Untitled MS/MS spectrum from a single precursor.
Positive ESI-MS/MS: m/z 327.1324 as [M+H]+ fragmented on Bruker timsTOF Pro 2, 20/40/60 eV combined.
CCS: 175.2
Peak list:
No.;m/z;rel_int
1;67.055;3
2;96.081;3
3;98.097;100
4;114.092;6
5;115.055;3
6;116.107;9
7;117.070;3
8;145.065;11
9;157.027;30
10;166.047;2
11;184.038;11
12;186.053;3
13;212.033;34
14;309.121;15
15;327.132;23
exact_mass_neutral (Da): 326.1242. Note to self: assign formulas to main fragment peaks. 309.121 C16H16F3N2O+, 212.033 C10H5F3NO+, 184.038 C9H5F3N+, 116.107 C6H14NO+, 98.097 C6H12N+. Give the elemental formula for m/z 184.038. C9H5F3N+. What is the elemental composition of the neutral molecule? C16H17F3N2O2. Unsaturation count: 8. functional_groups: amide; alcohol; benzene ring; indole; trifluoromethyl. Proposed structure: CN(C(=O)c1cc2ccc(C(F)(F)F)cc2[nH]1)C1CCCC1O.
